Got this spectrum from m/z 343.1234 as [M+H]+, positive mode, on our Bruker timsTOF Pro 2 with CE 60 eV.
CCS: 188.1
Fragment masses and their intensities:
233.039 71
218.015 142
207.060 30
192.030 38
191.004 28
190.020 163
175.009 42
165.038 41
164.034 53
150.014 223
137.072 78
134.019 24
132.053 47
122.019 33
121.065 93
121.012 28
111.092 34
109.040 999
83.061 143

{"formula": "C17H18N4O2S", "groups": "amide, methoxy, benzene ring, pyrazole, thiazole", "smiles": "CCn1nc(C)cc1C(=O)Nc1nc(-c2ccc(OC)cc2)cs1"}
